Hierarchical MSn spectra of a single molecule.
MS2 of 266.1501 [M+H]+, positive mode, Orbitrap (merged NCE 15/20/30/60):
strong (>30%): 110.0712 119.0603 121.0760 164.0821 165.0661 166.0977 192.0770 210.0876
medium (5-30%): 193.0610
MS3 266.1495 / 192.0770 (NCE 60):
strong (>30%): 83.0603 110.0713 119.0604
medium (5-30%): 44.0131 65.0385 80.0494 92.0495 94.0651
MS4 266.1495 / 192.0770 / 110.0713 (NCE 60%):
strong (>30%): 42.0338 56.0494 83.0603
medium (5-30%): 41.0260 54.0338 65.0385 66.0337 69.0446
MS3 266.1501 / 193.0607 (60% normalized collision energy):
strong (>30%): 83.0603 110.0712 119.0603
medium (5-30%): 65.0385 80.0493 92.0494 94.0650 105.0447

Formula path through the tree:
C13H20N3O3+, minus C4H10O gives C9H10N3O2+, minus C4H2O2 gives C5H8N3+
C13H20N3O3+, minus C4H11N gives C9H9N2O3+
Provide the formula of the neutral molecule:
C13H19N3O3
Any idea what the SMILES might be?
C1C(=O)N(C(C)(C)C)C(c2cnn(C)c2)C1C(=O)O
